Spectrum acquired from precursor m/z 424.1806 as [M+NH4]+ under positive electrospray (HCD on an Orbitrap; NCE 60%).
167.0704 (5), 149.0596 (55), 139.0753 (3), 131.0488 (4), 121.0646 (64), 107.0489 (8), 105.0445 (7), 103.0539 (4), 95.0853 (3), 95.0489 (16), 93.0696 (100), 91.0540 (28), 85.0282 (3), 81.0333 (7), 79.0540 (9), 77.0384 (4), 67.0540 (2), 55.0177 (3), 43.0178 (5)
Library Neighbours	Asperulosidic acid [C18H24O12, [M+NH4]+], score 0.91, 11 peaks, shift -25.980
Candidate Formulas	C30H18N2 (-0.6 ppm), C17H26O11 (-1.8 ppm), C13H22F4N4O6 (-1.9 ppm), C19H20F6N2O (-3.0 ppm); 80 CHNOPSFCl formulas within 5 ppm
Formula	C17H26O11
Class	Prenol lipids / Terpene glycosides
Groups	ester; alcohol; glycoside
Smiles	CC(=O)OC1(C)CC(O)C2(O)C=COC(OC3OC(CO)C(O)C(O)C3O)C12
Name	8-O-Acetylharpagide
Reported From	Ajuga decumbens, Ajuga reptans, Scrophularia scorodonia and others
